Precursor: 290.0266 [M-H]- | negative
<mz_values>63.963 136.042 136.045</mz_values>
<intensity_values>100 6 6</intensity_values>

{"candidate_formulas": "C8H8F2N5O3P (+2.0 ppm), C11H14ClNO4S (+2.3 ppm), C17H9NO2S (-5.2 ppm), C15H3F2N5 (-6.1 ppm); 55 CHNOPSFCl formulas within 10 ppm", "formula": "C11H14ClNO4S", "fragments": "136.045 C4H10NO2S-; 63.963 O2S-", "smiles": "CC(C)(C)NS(=O)(=O)c1cc(C(=O)O)ccc1Cl", "instrument": "Bruker timsTOF Pro 2", "collision_energy": "60 eV", "ccs": "164.4"}
